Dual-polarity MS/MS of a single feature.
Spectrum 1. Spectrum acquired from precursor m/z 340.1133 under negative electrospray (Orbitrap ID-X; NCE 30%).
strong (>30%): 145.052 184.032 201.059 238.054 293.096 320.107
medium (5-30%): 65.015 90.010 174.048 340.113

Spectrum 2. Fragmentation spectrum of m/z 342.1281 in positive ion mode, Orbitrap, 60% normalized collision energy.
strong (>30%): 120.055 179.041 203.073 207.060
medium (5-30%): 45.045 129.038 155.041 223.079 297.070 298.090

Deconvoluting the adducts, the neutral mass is 341.1206 from 340.1133 as [M-H]-; 341.1208 from 342.1281 as [M+H]+.
Question: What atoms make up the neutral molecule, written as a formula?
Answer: C16H13F2N7
Question: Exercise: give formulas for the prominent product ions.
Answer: from the [M+H]+ precursor, 298.090 C15H10F2N5+; 297.070 C14H7F2N6+; 129.038 C6H5F2N+; 120.055 C6H6N3+
Question: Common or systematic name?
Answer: 5-amino-1-[6-(2,6-difluoroanilino)-4-pyrimidinyl]-3-ethyl-1H-pyrazole-4-carbonitrile
Question: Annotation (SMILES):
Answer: c1cc(F)c(Nc2cc(-n3nc(CC)c(C#N)c3N)ncn2)c(F)c1
